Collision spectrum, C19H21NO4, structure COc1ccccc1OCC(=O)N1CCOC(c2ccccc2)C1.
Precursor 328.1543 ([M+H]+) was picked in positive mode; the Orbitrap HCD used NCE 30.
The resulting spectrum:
strong, over 30%	137.0596 [C8H9O2+]; 146.0963 [C10H12N+]; 164.1069 [C10H14NO+]; 176.1070 [C11H14NO+]
medium, 5 to 30%	72.0442 [C3H6NO+]; 86.0599 [C4H8NO+]; 104.0619 [C8H8+]; 117.0698 [C9H9+]; 118.0775 [C9H10+]; 120.0806 [C8H10N+]; 122.0361 [C7H6O2+]; 125.0595 [C7H9O2+]; 129.0697 [C10H9+]; 155.0700; 158.0963 [C11H12N+]; 162.0912 [C10H12NO+]; 204.1020 [C12H14NO2+]; 205.1097 [C12H15NO2+]; 209.0809 [C11H13O4+]; 328.1541 [C19H22NO4+]
